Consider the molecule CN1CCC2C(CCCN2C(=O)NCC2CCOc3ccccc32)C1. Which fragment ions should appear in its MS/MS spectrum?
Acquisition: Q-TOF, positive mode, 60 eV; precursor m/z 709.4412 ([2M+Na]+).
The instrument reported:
peaks = [(366.214, 100), (177.138, 70), (212.068, 59), (178.135, 9)]
CCS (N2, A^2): 256.8
